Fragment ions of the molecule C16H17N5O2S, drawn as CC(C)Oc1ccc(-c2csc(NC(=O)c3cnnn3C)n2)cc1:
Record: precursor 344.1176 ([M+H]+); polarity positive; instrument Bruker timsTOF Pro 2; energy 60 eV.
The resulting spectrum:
S (above 30% of base peak): 107.050 123.027 133.011 150.014 151.022 219.023 [C10H7N2O2S+]. M (5-30%): 84.057 [C3H6N3+] 85.970 89.039 [C7H5+] 118.042 132.045 148.022 [C8H6NS+] 149.006 164.017 173.017 [C9H5N2S+] 176.017 [C9H6NOS+] 191.028 [C9H7N2OS+] 192.012 205.042 [C10H9N2OS+]. W (below 5%): 121.011.
CCS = 191.9
